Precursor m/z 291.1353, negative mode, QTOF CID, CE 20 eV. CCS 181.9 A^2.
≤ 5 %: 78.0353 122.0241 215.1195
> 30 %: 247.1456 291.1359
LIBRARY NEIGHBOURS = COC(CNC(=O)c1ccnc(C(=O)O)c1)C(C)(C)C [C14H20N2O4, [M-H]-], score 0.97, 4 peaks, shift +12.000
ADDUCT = [M-H]-
FORMULA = C15H20N2O4
RDBE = 7
SMILES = COCC1(NC(=O)c2ccnc(C(=O)O)c2)CCCCC1
